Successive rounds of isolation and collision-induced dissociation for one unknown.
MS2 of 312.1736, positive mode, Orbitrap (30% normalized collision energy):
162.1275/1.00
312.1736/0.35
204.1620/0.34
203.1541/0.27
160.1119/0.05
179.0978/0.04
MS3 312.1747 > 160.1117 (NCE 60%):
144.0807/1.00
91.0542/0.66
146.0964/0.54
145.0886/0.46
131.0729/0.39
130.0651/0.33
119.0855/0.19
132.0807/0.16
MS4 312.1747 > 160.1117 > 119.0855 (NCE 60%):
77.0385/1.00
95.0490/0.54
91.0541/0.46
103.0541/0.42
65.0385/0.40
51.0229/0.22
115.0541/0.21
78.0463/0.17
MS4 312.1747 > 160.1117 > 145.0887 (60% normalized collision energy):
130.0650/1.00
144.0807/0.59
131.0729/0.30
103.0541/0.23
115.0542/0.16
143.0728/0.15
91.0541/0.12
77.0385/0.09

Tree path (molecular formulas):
C15H26N3O2S+ -(C4H12N2O2S)-> C11H14N+ -(C2H3N)-> C9H11+
C15H26N3O2S+ -(C4H12N2O2S)-> C11H14N+ -(CH3)-> C10H11N+
Question: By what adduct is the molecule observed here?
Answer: [M+H]+
Question: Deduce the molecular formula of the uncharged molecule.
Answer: C15H25N3O2S
Question: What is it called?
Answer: 4-mesityl-N,N-dimethyl-1-piperazinesulfonamide
Question: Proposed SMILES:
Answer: Cc1cc(C)c(N2CCN(S(=O)(=O)N(C)C)CC2)c(C)c1
